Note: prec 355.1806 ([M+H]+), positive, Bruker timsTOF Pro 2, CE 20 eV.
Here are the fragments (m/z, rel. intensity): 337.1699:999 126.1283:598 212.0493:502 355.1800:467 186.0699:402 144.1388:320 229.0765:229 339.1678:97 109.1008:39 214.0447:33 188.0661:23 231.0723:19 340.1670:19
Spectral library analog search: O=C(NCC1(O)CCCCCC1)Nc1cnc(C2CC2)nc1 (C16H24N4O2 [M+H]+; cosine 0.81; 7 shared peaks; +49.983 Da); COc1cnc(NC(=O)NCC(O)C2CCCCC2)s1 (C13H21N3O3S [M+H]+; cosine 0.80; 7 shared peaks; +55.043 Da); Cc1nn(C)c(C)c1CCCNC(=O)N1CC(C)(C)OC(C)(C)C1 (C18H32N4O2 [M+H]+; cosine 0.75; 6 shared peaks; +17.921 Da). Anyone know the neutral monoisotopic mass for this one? 354.1726. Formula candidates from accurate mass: C16H26N4O3S (+2.2 ppm), C15H30O7S (+5.9 ppm), C13H30N4O3S2 (-7.4 ppm), C13H28Cl2N6O (+8.9 ppm), C16H31FO3S2 (+9.8 ppm); 50 CHNOPSFCl formulas within 10 ppm. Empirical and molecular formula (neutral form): C16H26N4O3S. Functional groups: alcohol; urea. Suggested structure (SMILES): O=C(NCC1(O)CCCCCC1)Nc1nnc(C2CCOCC2)s1. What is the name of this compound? 1-[(1-hydroxycycloheptyl)methyl]-3-[5-(oxan-4-yl)-1,3,4-thiadiazol-2-yl]urea.
